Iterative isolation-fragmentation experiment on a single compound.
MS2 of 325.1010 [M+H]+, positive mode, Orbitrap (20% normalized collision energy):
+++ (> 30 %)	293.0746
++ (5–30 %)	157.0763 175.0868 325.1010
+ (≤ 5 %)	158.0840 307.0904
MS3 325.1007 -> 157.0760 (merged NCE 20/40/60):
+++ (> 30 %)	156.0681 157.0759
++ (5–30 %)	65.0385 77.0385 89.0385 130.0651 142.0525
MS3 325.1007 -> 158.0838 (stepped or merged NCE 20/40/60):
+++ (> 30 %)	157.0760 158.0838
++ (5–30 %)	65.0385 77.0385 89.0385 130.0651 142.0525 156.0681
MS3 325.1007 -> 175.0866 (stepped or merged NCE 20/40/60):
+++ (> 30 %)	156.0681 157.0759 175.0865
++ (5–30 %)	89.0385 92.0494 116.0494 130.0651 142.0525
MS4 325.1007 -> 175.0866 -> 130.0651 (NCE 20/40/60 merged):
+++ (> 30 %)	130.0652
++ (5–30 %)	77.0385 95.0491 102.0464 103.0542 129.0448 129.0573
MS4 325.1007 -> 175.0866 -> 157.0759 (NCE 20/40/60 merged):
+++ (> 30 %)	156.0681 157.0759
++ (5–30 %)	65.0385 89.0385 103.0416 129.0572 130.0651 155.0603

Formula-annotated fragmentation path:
C18H17N2O2S+ -(C8H8O2S)-> C10H9N2+
C18H17N2O2S+ -(C8H7O2S)-> C10H10N2+
What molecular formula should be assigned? C18H16N2O2S
What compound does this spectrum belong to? methyl 2-{[(3-methylquinoxalin-2-yl)methyl]sulfanyl}benzoate
SMILES: COC(=O)c1ccccc1SCc1nc2ccccc2nc1C
